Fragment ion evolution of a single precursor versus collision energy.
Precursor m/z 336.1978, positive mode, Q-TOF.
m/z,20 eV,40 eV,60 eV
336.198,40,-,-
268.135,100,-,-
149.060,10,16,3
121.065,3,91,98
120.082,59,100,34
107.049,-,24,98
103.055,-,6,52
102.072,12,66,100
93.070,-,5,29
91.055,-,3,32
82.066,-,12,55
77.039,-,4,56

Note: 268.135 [C14H19FNO3+] is the top peak at low CE, replaced by 102.072 [C5H9FN+] once the energy is high.
Fragmented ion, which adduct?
[M+H]+
Chemical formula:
C19H26FNO3
Structure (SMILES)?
O=C(CCc1cccc(OC2CCCC2)c1)N1CC(F)CC1CO
